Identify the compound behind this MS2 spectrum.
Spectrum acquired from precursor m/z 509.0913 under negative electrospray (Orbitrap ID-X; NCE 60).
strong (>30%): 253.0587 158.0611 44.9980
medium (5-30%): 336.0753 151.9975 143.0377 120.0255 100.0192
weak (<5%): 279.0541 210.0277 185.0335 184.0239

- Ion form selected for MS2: [M+HCOO]-
- Calc. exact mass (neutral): 464.0930
- Single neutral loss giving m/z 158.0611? C12H9F4N3O3S
- Best-fit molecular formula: C21H16F4N4O2S
- Which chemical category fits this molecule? Azolidines / Imidazolidines
- Functional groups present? amide; lactam; aniline nitrogen; nitrile; benzene ring; trifluoromethyl; aryl fluoride
- Name: Enzalutamide
- What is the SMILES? CNC(=O)c1ccc(N2C(=S)N(c3ccc(C#N)c(C(F)(F)F)c3)C(=O)C2(C)C)cc1F
